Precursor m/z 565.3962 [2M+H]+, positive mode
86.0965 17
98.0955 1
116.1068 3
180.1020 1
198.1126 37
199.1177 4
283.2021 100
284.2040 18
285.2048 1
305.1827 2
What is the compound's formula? C15H26N2O3
Structure, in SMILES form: CC(C)CN1CC(C(=O)N2CCCC(O)C2C)CC1=O
MS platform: Bruker timsTOF Pro 2
CE: 40 eV
CCS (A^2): 239.6
